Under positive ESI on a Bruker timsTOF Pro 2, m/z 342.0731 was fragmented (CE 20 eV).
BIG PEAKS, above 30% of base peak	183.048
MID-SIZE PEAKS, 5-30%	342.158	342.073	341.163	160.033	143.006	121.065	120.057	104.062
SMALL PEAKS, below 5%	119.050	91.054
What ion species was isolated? [M+H]+
Exact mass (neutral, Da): 341.0653
Formula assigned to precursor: C16H18ClFNO2S+
Key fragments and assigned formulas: 183.048 C9H11O2S+; 160.033 C7H8ClFN+; 143.006 C7H5ClF+; 104.062 C8H8+; 91.054 C7H7+
Formula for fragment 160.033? C7H8ClFN+
Neutral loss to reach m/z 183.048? C7H7ClFN
Characteristic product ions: 91.054 = benzyl/tropylium
Top-ranked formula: C16H17ClFNO2S
Degrees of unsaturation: 8
Substructure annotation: sulfone; secondary amine; benzene ring; aryl fluoride; aryl chloride
Structure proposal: CS(=O)(=O)CC(NCc1cccc(Cl)c1F)c1ccccc1
State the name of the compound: [(3-chloro-2-fluorophenyl)methyl](2-methanesulfonyl-1-phenylethyl)amine
